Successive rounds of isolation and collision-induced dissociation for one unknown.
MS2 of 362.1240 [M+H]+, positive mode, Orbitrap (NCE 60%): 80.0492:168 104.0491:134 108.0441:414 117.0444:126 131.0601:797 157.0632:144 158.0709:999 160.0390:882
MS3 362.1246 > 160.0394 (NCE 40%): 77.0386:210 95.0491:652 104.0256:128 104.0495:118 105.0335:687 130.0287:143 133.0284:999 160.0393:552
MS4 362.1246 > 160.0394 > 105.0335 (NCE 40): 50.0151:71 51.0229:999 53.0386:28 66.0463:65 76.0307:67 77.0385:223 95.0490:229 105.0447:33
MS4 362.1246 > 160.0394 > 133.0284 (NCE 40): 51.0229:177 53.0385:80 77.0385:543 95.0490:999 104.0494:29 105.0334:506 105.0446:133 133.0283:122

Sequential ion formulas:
C19H16N5O3+ -(C10H10N4O)-> C9H6NO2+ -(C2HNO)-> C7H5O+
C19H16N5O3+ -(C10H10N4O)-> C9H6NO2+ -(CHN)-> C8H5O2+
Suggest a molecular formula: C19H15N5O3. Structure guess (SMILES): c1nccn1-c1ncccc1CNC(=O)CN1C(=O)c2ccccc2C1=O.
